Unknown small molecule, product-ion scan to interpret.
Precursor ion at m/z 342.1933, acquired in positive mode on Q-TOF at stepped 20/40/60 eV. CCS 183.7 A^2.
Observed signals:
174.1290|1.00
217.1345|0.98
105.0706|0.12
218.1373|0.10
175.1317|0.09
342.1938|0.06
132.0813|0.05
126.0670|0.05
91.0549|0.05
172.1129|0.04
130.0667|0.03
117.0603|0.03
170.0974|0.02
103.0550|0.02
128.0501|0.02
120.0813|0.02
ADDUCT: [M+H]+
FORMULA: C18H23N5O2
SMILES: Cn1ccnc(NC(=O)NC(CN2CCCC2)c2ccccc2)c1=O
